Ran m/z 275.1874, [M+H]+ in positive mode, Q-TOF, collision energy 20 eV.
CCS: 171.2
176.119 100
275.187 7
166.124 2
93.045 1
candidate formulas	C15H22N4O (+2.8 ppm), C13H27N2O2P (-3.3 ppm), C15H30S2 (+4.5 ppm); 9 CHNOPSFCl formulas within 10 ppm
formula	C15H22N4O
fragments	176.119 C10H14N3+
groups	amide; secondary amine; pyrimidine
smiles	O=C(NCC1CC1)C1(NCc2cncnc2)CCCC1
